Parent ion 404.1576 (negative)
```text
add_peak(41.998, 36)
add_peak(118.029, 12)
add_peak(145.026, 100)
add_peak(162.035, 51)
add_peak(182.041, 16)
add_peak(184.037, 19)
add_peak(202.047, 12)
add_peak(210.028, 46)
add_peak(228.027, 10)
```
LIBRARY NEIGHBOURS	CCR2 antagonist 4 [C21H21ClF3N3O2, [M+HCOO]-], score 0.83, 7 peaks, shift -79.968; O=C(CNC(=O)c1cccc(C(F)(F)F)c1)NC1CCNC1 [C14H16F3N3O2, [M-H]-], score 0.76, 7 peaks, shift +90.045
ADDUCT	[M-H]-
NEUTRAL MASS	405.1664
CANDIDATE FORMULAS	C10H25ClFN9O5 (-0.6 ppm), C19H21F6N3 (+2.2 ppm), C21H22F3N3O2 (-3.8 ppm), C12H24F4N7O2P (-4.1 ppm); 58 CHNOPSFCl formulas within 5 ppm
FORMULA	C21H22F3N3O2
DIAGNOSTIC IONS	41.998 = cyanate
RDBE	11
SMILES	O=C(CNC(=O)c1cccc(C(F)(F)F)c1)NC1CCN(Cc2ccccc2)C1
INSTRUMENT	Orbitrap ID-X
COLLISION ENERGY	NCE 60%
